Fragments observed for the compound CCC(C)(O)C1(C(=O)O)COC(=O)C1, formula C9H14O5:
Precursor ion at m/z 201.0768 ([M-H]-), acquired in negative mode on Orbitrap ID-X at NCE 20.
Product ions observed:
strong (>30%): 127.076 [C7H11O2-] 201.076 [C9H13O5-]
medium (5-30%): 59.014 [C2H3O2-] 99.081 [C6H11O-] 111.045 [C6H7O2-] 157.087 [C8H13O3-] 183.066 [C9H11O4-]
weak (<5%): 153.056 [C8H9O3-]
